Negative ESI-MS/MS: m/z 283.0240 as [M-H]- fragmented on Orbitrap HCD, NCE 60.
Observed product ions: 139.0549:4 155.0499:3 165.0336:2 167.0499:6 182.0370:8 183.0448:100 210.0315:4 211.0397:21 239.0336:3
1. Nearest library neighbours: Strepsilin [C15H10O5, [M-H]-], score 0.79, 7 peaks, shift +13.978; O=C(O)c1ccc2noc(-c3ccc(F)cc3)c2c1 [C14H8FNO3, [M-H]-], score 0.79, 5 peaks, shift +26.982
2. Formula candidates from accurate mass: C9H9N4O5P (+0.8 ppm), C10H8F4O5 (+1.7 ppm), C9H17O4PS2 (+2.4 ppm), C15H8O6 (-2.9 ppm); 27 CHNOPSFCl formulas within 5 ppm
3. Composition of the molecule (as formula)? C15H8O6
4. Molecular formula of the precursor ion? C15H7O6-
5. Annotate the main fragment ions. 211.0397 C13H7O3-; 210.0315 C13H6O3-; 183.0448 C12H7O2-; 182.0370 C12H6O2-; 167.0499 C12H7O-
6. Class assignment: Anthracenes / Anthracenecarboxylic acids and derivatives
7. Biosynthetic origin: Polyketides > Polycyclic aromatic polyketides
8. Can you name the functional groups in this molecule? carboxylic acid; ketone; phenol; benzene ring
9. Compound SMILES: c1c(C(=O)O)cc2c(c1O)C(=O)c1c(O)cccc1C2=O
10. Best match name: Rhein
11. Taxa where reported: Rheum palmatum, Rheum australe, Hemerocallis fulva, among others
